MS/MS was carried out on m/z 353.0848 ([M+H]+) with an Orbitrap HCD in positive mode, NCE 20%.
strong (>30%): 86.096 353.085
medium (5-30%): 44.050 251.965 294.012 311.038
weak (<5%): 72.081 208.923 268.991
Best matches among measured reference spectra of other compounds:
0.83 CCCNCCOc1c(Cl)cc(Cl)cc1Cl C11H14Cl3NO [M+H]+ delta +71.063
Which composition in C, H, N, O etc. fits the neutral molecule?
C14H22Cl2N2O2S
Label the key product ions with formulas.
311.038 C11H17Cl2N2O2S+; 294.012 C11H14Cl2NO2S+; 251.965 C8H8Cl2NO2S+; 86.096 C5H12N+; 44.050 C2H6N+
Characteristic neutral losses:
C3H6 (propene) to 311.038
What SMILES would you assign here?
CC(C)NCCN(C(C)C)S(=O)(=O)c1ccc(Cl)cc1Cl
